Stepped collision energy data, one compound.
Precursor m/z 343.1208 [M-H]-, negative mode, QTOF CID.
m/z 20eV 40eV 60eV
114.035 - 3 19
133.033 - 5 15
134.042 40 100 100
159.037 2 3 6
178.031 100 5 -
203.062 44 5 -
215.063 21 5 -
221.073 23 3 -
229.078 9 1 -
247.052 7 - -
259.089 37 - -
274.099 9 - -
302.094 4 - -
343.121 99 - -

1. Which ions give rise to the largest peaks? 259.089 C14H12FN2O2-, 221.073 C11H10FN2O2-, 215.063 C12H8FN2O-, 203.062 C11H8FN2O-, 134.042 C8H5FN-, 133.033 C8H4FN-, 114.035 C8H4N-
2. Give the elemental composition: C17H17FN4O3
3. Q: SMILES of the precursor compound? Cc1noc(C2C(C)OCCN2C(=O)c2cc3c(F)cccc3[nH]2)n1
